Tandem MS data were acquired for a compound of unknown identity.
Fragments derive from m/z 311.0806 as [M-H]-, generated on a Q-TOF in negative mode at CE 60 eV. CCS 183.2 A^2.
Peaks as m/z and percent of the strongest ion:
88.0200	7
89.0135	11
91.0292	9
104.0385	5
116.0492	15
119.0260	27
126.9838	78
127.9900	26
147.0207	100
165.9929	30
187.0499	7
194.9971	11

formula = C14H17ClN2O4
smiles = CC(C)Oc1ncc(C(=O)N(CC(=O)O)C2CC2)cc1Cl
